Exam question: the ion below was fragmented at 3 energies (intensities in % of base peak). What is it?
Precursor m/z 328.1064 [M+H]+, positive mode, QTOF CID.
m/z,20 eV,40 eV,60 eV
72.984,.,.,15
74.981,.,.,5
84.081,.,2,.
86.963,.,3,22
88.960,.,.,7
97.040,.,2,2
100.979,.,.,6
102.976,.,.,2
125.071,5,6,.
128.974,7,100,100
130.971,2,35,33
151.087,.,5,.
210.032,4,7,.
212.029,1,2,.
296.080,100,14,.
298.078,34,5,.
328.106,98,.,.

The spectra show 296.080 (C13H15ClN3O3+) as the strongest signal at low energy, with 128.974 (C5H2ClO2+) taking its place at high energy.
1. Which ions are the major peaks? 296.080 C13H15ClN3O3+, 128.974 C5H2ClO2+, 72.984 C3H2Cl+
2. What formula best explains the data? C14H18ClN3O4
3. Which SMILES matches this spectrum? COCCN1C(=O)NC2CN(C(=O)c3ccoc3Cl)CCC21
